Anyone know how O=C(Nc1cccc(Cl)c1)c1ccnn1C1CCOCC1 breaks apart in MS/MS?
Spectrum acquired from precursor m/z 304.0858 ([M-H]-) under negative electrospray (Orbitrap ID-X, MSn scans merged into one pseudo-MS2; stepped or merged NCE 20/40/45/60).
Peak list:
(40.0191, 2) (41.9983, 3)(CNO-) (67.0298, 81)(C3H3N2-)
(124.0766, 7) (151.9907, 3)(C7H3ClNO-) (220.0281, 8)(C10H7ClN3O-)
(304.0851, 100)(C15H15ClN3O2-)
